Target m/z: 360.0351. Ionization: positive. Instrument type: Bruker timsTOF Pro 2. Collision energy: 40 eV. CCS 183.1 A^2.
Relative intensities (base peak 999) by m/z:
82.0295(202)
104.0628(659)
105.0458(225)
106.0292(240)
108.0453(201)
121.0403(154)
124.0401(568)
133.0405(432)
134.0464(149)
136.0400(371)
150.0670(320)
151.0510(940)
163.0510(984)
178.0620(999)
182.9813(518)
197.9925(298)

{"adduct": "[M+H]+", "formula": "C16H14BrN3O2", "groups": "amide, benzene ring, pyridine, aryl bromide", "smiles": "Cc1noc2ncc(C(=O)NC(C)c3cccc(Br)c3)cc12"}
